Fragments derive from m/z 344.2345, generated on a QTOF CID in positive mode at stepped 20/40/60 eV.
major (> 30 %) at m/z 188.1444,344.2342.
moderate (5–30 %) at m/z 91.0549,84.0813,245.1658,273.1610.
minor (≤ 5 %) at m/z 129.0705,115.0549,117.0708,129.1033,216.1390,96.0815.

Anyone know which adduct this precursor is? [M+H]+
Formula: C20H29N3O2
2D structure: O=C(CN1CCCCC1Cc1ccccc1)NCC(=O)N1CCCC1
